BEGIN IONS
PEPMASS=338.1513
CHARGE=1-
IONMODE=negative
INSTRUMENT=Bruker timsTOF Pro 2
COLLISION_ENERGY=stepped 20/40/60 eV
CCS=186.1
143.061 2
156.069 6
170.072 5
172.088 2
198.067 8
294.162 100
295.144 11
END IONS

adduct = [M-H]-
formula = C19H21N3O3
name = 1-(3-{[2-(cyclohex-1-en-1-yl)acetamido]methyl}phenyl)-1H-pyrazole-3-carboxylic acid
smiles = O=C(CC1=CCCCC1)NCc1cccc(-n2ccc(C(=O)O)n2)c1
